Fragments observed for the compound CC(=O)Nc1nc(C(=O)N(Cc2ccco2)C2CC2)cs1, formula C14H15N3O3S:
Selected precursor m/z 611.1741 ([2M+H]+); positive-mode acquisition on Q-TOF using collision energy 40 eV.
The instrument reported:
230.084 10
81.033 100 C5H5O+
81.031 28
